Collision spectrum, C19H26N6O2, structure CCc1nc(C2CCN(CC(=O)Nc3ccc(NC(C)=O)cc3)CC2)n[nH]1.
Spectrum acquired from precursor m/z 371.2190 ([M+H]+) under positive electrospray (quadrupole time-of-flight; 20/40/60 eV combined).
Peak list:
[70.066,3],
[94.066,2],
[95.061,3],
[96.081,31],
[135.079,5],
[150.103,80],
[193.145,100],
[371.219,89]
CCS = 199.7
